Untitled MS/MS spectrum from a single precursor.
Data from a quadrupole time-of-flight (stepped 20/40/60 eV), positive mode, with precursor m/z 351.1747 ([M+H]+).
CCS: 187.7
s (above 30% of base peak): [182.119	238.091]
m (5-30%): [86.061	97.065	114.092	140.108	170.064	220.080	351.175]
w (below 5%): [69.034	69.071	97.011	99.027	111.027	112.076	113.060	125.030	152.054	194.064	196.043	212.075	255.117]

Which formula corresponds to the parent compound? C18H26N2O3S. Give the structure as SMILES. CC(CC(=O)N1CCOC(c2cccs2)C1)NC(=O)C1CCCC1.
